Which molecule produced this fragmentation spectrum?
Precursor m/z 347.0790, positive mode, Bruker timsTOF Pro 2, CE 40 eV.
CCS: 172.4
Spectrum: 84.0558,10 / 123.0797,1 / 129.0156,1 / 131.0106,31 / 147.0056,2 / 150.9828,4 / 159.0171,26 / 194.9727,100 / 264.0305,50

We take [M+H]+, so the intact neutral weighs 347.0790 - 1.0073 = 346.0717 Da.
formula_candidates=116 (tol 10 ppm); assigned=C13H13F3N4O2S; error=+1.7 ppm; rdbe=8
The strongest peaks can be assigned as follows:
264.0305 C10H9F3NO2S+, loss of C3H5N3
194.9727 C6H2F3O2S+, loss of C7H12N4
150.9828 C5H2F3S+, loss of C8H12N4O2
131.0106 C6H2F3+, loss of C7H12N4O2S
84.0558 C3H6N3+, loss of C10H8F3NO2S
Product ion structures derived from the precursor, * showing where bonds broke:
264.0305 *C1CCCN1S(=O)(=O)c1cc(F)c(F)c(F)c1
194.9727 *S(=O)(=O)c1cc(F)c(F)c(F)c1
131.0106 *c1cc(F)c(F)c(F)c1
84.0558 *c1nncn1C
Output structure Cn1cnnc1C1CCCN1S(=O)(=O)c1cc(F)c(F)c(F)c1, formula C13H13F3N4O2S.
